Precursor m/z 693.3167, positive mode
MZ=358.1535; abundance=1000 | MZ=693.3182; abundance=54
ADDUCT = [2M+Na]+
FORMULA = C20H21N3O2
INSTRUMENT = Bruker timsTOF Pro 2
COLLISION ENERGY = 20 eV
CCS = 272.1
